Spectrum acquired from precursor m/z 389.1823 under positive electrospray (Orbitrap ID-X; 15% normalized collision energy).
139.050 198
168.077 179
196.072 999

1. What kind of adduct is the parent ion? [M+H]+
2. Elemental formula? C19H24N4O5
3. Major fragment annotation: 196.072 C8H10N3O3+; 168.077 C7H10N3O2+; 139.050 C6H7N2O2+
4. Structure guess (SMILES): CCCCOC(=O)c1ccc(NC(=O)CNC(=O)c2cn(C)nc2OC)cc1
